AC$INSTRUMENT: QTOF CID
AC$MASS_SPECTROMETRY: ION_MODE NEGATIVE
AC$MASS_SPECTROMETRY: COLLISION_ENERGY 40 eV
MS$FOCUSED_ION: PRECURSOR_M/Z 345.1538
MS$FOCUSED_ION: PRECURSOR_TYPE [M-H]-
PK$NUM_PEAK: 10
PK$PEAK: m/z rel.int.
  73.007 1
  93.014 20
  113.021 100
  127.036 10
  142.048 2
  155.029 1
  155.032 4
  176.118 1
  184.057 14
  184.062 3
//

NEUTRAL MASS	346.1605
CANDIDATE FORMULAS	C18H20F2N4O (+1.6 ppm), C18H28F2S2 (+3.0 ppm), C8H21F3N10S (-3.7 ppm), C14H27N4O2PS (+5.3 ppm), C17H24F2O5 (+5.5 ppm); 58 CHNOPSFCl formulas within 10 ppm
FORMULA	C18H20F2N4O
PRECURSOR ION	C18H19F2N4O-
SMILES	C(NC(=O)CN1CCc2cnc(CC)nc2C1)c1cc(F)cc(F)c1
